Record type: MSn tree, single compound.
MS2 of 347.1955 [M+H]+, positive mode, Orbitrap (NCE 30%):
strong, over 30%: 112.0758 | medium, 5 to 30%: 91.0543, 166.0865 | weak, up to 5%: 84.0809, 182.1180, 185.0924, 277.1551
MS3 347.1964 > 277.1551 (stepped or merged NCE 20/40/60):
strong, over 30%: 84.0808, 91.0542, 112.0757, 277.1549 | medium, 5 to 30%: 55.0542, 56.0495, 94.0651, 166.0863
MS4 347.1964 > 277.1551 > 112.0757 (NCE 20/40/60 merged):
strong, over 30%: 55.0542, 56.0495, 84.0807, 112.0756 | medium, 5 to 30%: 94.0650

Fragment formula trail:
C19H27N2O4+ -(C4H6O)-> C15H21N2O3+ -(C9H11NO2)-> C6H10NO+
Composition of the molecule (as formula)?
C19H26N2O4
Compound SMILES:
CC(C)C(=O)N1CCC(C(=O)N(CC(=O)O)Cc2ccccc2)CC1
